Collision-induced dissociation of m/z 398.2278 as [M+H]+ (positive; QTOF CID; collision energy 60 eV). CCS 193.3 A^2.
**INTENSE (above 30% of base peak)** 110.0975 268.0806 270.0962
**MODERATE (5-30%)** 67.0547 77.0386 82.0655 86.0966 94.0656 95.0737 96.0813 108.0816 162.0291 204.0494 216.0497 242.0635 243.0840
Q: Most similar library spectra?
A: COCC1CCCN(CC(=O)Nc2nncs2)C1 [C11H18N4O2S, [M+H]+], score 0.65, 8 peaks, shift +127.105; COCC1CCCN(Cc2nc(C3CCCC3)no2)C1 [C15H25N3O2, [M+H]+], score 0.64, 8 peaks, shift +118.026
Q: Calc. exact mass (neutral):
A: 397.2202
Q: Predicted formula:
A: C18H26F3N7
Q: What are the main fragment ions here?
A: 270.0962 C11H11F3N5+, 268.0806 C11H9F3N5+, 110.0975 C7H12N+
Q: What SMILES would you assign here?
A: CN1CCC(CNc2cc(C(F)(F)F)nc3ncnn23)(N2CCCCC2)CC1
